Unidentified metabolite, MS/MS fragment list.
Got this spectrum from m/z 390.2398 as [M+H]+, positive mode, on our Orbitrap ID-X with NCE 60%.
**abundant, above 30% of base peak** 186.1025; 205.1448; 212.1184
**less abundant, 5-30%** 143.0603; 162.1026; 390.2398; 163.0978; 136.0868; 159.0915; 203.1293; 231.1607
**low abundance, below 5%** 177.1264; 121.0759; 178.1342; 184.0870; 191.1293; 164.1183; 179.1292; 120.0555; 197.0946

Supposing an [M+H]+ ion, M works out to 390.2398 - 1.0073 = 389.2325 Da.
5 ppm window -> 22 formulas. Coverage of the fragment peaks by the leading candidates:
C22H27N7 -0.7 ppm, 100%
C14H31N9O2S +1.0 ppm, 41%
C21H31N3O4 +2.7 ppm, 64%
C19H28FN7O -3.6 ppm, 100%
C21H31F4NO -4.2 ppm, 48%
Fragment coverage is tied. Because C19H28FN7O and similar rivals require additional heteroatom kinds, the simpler C22H27N7 is chosen (-0.7 ppm; RDBE 13).
Fragments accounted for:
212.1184 C13H14N3+, loss of C9H14N4
205.1448 C11H17N4+, loss of C11H11N3
186.1025 C11H12N3+, loss of C11H16N4
163.0978 C8H11N4+, loss of C14H17N3
162.1026 C9H12N3+, loss of C13H16N4
143.0603 C9H7N2+, loss of C13H21N5
136.0868 C7H10N3+, loss of C15H18N4
Each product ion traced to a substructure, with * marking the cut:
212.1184 *CCN(CC*)c1nc2ccccc2nc1C
162.1026 *c1cc(C)nc(N2CCCC2)n1
143.0603 *c1nc2ccccc2nc1C
Output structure N1(c2nc3ccccc3nc2C)CCN(c2cc(C)nc(N3CCCC3)n2)CC1, formula C22H27N7.
